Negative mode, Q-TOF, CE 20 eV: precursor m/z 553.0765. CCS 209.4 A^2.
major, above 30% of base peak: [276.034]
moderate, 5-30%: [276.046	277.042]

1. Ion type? [2M-H]-
2. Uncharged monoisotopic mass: 277.0420
3. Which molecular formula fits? C10H12FNO5S
